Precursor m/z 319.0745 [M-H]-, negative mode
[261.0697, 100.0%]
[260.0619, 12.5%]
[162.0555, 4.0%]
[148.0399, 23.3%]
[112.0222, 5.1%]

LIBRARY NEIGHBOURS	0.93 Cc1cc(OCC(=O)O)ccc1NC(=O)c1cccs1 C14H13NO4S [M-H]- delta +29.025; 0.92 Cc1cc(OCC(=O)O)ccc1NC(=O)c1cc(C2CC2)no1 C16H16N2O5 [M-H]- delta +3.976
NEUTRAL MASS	320.0831
FORMULA	C15H16N2O4S
FRAGMENTS	261.0697 C13H13N2O2S-; 260.0619 C13H12N2O2S-; 162.0555 C9H8NO2-; 148.0399 C8H6NO2-; 112.0222 C5H6NS-
SMILES	Cc1nc(C)c(C(=O)Nc2ccc(OCC(=O)O)cc2C)s1
INSTRUMENT	Orbitrap ID-X
COLLISION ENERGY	NCE 30%
